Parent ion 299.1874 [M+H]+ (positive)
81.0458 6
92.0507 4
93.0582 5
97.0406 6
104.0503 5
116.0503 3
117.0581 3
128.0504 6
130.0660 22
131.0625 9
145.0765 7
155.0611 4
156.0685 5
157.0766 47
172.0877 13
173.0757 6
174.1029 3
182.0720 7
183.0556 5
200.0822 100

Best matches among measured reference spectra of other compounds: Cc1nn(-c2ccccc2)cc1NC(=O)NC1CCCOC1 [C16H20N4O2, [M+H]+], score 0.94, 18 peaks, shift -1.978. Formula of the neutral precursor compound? C17H22N4O. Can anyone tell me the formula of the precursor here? C17H23N4O+. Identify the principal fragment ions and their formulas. 200.0822 C11H10N3O+, 182.0720 C11H8N3+, 172.0877 C10H10N3+, 157.0766 C10H9N2+, 145.0765 C9H9N2+. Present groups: urea, benzene ring, pyrazole. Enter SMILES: CCC1(NC(=O)Nc2cn(-c3ccccc3)nc2C)CCC1. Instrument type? Bruker timsTOF Pro 2. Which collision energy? 40 eV. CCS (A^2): 182.3.
